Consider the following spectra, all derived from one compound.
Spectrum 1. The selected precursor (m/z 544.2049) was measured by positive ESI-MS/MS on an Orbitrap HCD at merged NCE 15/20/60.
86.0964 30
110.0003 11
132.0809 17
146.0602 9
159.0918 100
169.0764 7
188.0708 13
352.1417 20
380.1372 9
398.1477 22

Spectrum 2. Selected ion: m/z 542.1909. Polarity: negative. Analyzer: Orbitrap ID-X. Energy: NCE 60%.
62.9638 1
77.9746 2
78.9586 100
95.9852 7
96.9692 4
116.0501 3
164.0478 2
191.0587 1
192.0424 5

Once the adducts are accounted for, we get 543.1976 from 544.2049 as [M+H]+; 543.1982 from 542.1909 as [M-H]-.
Give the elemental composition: C23H34N3O10P. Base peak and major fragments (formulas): from the [M+H]+ precursor, 398.1477 C17H25N3O6P+, 352.1417 C16H23N3O4P+, 159.0918 C10H11N2+, 132.0809 C9H10N+, 86.0964 C5H12N+. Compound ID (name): phosphoramidon. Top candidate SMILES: CC(C)CC(NP(=O)(O)OC1OC(C)C(O)C(O)C1O)C(=O)NC(Cc1c[nH]c2ccccc12)C(=O)O.
